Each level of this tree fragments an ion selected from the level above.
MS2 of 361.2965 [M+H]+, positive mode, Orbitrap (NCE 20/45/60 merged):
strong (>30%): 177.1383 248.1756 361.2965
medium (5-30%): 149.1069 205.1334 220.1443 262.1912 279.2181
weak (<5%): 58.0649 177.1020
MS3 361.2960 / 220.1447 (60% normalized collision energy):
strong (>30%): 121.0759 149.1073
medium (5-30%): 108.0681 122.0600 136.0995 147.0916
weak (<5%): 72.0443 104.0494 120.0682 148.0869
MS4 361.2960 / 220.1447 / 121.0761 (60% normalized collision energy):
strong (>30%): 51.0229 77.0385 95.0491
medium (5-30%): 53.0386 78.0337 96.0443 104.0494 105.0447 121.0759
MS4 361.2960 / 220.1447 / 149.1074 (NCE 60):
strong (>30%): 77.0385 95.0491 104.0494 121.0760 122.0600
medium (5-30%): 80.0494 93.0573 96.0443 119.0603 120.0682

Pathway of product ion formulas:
C21H37N4O+, minus C9H19N gives C12H18N3O+, minus C5H9NO gives C7H9N2+
C21H37N4O+, minus C9H19N gives C12H18N3O+, minus C3H5NO gives C9H13N2+
Q: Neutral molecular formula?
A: C21H36N4O
Q: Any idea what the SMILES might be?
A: CCN(CC)c1cc(CCC(=O)NCCN(C)C2CCCCC2)ccn1
